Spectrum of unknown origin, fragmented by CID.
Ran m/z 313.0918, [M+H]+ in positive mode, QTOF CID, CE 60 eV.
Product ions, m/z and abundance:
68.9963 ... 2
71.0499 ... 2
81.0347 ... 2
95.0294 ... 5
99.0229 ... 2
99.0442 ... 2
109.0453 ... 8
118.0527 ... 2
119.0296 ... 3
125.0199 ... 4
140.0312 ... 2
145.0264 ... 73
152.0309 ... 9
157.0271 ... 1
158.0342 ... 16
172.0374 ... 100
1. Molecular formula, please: C13H11F3N4O2
2. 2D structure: O=C(O)C(C1CC1)n1nnc(-c2cccc(C(F)(F)F)c2)n1
